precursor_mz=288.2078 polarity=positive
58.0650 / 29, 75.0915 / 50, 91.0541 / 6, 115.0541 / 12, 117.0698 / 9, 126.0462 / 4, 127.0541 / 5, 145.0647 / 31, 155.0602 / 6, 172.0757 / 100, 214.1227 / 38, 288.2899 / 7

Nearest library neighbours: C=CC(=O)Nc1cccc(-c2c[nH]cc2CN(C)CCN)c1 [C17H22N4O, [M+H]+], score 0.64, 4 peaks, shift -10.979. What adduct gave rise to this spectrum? [M+H]+. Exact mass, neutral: 287.1998. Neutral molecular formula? C17H25N3O. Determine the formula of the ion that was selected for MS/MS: C17H26N3O+. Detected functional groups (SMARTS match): primary amine; tertiary amine; benzene ring. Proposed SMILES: CC(C)Oc1ccc(-c2c[nH]cc2CN(C)CCN)cc1. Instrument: Orbitrap ID-X, MSn scans merged into one pseudo-MS2. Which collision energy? NCE 20/30/40/60 merged.
